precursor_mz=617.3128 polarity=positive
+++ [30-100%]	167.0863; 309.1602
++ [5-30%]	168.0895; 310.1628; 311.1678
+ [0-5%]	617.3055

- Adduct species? [2M+H]+
- Suggest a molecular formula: C19H20N2O2
- What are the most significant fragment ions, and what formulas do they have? 309.1602 C19H21N2O2+; 167.0863 C13H11+
- Annotated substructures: amide; lactam; benzene ring
- Assigned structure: O=C1CCCC(C(=O)NC(c2ccccc2)c2ccccc2)N1
- Instrument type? Bruker timsTOF Pro 2
- CE: 20 eV
- Collision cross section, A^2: 241.4
